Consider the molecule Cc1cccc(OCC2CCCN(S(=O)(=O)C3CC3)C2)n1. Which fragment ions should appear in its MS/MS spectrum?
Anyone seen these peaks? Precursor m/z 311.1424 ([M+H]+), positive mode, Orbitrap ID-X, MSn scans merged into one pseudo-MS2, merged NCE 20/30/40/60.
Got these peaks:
41.039 = 0.21 C3H5+
69.057 = 0.09 C4H7N+
96.081 = 0.09 C6H10N+
110.060 = 0.09 C6H8NO+
138.128 = 0.13 C9H16N+
148.042 = 0.43 C5H10NO2S+
202.090 = 1.00 C9H16NO2S+
311.143 = 0.32 C15H23N2O3S+
